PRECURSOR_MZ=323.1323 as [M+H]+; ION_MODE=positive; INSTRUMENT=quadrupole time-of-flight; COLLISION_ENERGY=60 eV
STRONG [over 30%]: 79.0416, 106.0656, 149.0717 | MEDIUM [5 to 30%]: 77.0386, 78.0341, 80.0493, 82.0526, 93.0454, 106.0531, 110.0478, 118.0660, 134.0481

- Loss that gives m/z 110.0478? C10H11F2N2O
- Anyone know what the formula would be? C15H16F2N4O2
- What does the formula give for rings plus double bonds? 9
- What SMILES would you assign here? CC(NC(=O)Nc1cccc(OCC(F)F)n1)c1cccnc1
- Known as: 3-[6-(2,2-difluoroethoxy)pyridin-2-yl]-1-[1-(pyridin-3-yl)ethyl]urea
